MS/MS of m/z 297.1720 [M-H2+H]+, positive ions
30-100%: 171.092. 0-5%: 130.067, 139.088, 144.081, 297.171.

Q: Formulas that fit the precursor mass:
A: C17H22N4O (+3.4 ppm), C17H30S2 (+5.0 ppm), C10H19FN10 (+8.6 ppm); 16 CHNOPSFCl formulas within 10 ppm
Q: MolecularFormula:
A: C17H22N4O
Q: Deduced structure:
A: Cc1cccc(-c2[nH]ncc2CN2CCC(CC(N)=O)C2)c1
Q: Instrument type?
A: Bruker timsTOF Pro 2
Q: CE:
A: 20 eV
Q: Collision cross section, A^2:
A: 167.3
